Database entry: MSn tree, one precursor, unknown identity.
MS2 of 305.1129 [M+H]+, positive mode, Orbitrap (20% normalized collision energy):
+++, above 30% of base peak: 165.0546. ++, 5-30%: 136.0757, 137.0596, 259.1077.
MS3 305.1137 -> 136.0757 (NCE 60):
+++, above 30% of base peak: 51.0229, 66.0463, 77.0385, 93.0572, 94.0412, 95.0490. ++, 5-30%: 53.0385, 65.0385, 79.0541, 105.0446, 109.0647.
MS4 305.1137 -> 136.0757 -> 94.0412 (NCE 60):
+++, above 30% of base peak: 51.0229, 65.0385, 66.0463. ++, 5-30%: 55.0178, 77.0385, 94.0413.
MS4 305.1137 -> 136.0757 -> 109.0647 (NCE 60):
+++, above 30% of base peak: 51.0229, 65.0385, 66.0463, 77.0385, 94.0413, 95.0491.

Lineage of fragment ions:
C15H17N2O5+ -(C7H7NO4)-> C8H10NO+ -(C2H4N)-> C6H6O+
C15H17N2O5+ -(C7H7NO4)-> C8H10NO+ -(CHN)-> C7H9O+
FORMULA	C15H16N2O5
SMILES	COc1ccc(C(NC(=O)Cc2cc(C)on2)C(=O)O)cc1
